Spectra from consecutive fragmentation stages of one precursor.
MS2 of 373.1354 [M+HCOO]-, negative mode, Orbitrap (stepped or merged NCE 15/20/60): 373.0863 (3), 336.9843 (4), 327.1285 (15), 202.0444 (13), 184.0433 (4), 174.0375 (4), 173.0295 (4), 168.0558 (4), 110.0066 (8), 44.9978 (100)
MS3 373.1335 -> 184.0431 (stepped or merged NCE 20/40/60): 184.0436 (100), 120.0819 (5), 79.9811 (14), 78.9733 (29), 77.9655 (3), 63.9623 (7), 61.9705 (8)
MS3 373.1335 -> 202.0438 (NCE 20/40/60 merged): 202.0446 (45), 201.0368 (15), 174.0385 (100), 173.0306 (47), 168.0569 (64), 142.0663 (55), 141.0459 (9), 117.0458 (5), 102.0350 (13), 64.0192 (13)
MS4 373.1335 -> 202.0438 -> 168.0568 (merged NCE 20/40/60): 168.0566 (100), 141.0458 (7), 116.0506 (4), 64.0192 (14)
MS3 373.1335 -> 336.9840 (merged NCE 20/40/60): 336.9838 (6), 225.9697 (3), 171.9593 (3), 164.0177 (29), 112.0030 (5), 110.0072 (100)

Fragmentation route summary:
C18H21N4O3S- -(C8H13NO3)-> C10H8N3S- -(H2S)-> C10H6N3-
formula	C17H20N4OS
smiles	O=C(CSc1ccc(-c2ccncc2)nn1)NC1CCCCC1
